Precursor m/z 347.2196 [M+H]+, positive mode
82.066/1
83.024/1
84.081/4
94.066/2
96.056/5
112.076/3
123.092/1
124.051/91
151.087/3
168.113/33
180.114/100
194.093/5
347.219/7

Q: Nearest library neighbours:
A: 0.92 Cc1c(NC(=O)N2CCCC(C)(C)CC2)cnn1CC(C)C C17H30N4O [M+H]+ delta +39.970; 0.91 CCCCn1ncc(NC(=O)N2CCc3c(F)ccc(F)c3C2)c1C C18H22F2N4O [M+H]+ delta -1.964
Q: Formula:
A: C17H26N6O2
Q: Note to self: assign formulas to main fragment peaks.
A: 180.114 C9H14N3O+; 168.113 C8H14N3O+; 124.051 C5H6N3O+
Q: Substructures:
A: urea, piperidine, pyrazole
Q: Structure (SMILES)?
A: CCC(C)n1nc(NC(=O)N2CCC(c3nc(C)no3)CC2)cc1C
Q: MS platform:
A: Bruker timsTOF Pro 2
Q: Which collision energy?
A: 20/40/60 eV combined
Q: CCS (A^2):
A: 192.7
